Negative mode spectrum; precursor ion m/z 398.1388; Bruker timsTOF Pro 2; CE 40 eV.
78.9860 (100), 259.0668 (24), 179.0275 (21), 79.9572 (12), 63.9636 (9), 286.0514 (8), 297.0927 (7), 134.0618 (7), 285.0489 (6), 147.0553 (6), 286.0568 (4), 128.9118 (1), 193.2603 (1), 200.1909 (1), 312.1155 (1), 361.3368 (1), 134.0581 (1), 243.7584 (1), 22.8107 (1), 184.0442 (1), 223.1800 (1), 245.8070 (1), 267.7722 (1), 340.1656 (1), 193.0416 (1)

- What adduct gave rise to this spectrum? [M+HCOO]-
- Molecular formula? C16H23N3O4S
- State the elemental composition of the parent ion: C17H24N3O6S-
- Inferred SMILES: Cc1ccccc1N(CC(=O)N1CCC(C(N)=O)CC1)S(C)(=O)=O
